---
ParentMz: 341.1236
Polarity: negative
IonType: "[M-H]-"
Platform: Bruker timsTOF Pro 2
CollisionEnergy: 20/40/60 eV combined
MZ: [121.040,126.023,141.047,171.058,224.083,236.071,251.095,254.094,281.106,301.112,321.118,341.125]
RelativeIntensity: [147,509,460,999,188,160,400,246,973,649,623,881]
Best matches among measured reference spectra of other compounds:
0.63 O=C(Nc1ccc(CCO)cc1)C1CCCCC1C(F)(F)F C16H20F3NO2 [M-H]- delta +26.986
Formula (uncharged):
C15H17F3N4O2
Write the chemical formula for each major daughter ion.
321.118 C15H15F2N4O2-; 301.112 C15H14FN4O2-; 281.106 C15H13N4O2-; 254.094 C14H12N3O2-; 171.058 C7H8FN2O2-
Double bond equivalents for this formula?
8
Propose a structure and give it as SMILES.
O=C(NCc1nc2ccccc2[nH]1)C1COCCN1CC(F)(F)F
